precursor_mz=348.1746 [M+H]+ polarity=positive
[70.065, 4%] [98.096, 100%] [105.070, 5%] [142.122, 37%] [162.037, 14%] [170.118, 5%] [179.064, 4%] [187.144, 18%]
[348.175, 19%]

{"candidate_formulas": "C9H27FN7O2PS (+1.3 ppm), C18H25N3O2S (+1.7 ppm), C17H27ClFNO3 (+2.8 ppm), C16H30NO3PS (-3.1 ppm), C16H27FNO4P (+3.3 ppm); 26 CHNOPSFCl formulas within 5 ppm", "formula": "C18H25N3O2S", "groups": "amide; alcohol; tertiary amine; benzene ring; piperidine; thiazole", "smiles": "O=C(CN1CCCCC1CCO)NCCc1nc2ccccc2s1", "instrument": "Orbitrap ID-X", "collision_energy": "NCE 20/30/60 merged"}
